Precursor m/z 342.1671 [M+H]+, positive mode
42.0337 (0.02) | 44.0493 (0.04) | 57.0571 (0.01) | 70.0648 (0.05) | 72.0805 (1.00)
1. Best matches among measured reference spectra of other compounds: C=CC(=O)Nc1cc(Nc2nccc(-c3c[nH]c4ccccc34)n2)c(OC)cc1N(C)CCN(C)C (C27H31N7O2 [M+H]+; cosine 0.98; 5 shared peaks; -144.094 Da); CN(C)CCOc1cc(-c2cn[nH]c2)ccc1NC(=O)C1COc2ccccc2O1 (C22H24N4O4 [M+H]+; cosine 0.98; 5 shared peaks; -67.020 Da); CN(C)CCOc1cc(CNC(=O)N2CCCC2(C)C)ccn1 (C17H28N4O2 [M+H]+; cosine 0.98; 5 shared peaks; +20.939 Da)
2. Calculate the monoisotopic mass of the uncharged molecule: 341.1596
3. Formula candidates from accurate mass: C16H27N3OS2 (+0.8 ppm), C13H28FN3O2S2 (-2.6 ppm), C21H24FNS (-4.5 ppm); 22 CHNOPSFCl formulas within 5 ppm
4. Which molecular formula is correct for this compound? C16H27N3OS2
5. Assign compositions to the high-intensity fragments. 72.0805 C4H10N+; 70.0648 C4H8N+; 44.0493 C2H6N+
6. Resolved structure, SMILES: CC1CCCN(C(=O)Cc2csc(SCCN(C)C)n2)C1C
7. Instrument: Orbitrap ID-X
8. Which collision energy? NCE 60
